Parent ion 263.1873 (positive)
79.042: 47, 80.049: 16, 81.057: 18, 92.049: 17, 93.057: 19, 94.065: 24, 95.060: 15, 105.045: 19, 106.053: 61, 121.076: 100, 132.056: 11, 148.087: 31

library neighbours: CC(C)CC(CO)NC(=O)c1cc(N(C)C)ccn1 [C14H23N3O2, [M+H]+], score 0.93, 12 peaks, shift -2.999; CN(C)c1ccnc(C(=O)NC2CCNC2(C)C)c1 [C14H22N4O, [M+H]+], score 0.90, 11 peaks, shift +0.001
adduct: [M+H]+
formula: C14H22N4O
smiles: CN(C)c1ccnc(C(=O)N2CCNC(C)(C)C2)c1
instrument: Bruker timsTOF Pro 2
collision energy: 60 eV
ccs: 163.0
